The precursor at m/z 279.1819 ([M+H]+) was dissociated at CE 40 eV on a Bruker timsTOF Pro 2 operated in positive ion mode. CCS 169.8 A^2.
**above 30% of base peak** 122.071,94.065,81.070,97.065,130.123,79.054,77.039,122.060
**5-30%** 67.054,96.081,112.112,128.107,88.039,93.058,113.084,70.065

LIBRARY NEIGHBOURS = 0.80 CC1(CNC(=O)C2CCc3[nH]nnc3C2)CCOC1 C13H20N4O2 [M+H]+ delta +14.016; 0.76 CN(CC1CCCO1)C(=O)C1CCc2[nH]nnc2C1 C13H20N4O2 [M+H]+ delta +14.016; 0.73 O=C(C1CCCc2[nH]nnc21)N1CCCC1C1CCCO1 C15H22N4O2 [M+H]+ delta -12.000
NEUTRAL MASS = 278.1743
FORMULA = C14H22N4O2
NAME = N-methyl-N-[(oxan-2-yl)methyl]-4,5,6,7-tetrahydro-1H-1,2,3-benzotriazole-5-carboxamide
SMILES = N(C)(CC1CCCCO1)C(=O)C1CCc2[nH]nnc2C1
